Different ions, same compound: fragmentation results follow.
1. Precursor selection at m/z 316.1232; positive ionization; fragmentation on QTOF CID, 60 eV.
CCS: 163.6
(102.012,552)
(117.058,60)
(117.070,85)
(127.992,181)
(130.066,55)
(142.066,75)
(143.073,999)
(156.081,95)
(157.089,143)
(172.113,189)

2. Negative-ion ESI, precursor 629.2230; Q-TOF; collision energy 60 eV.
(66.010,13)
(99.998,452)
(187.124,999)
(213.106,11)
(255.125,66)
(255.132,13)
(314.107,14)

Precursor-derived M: 315.1159 from 316.1232 as [M+H]+; 315.1151 from 629.2230 as [2M-H]-.
Question: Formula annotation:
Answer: C15H17N5OS
Question: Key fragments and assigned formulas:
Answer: from the [2M-H]- precursor, 187.124 C12H15N2-, 99.998 C2H2N3S-
Question: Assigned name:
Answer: 3-[2-(7-ethyl-1H-indol-3-yl)ethyl]-1-(1,3,4-thiadiazol-2-yl)urea
Question: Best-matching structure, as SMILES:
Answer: CCc1cccc2c(CCNC(=O)Nc3nncs3)c[nH]c12
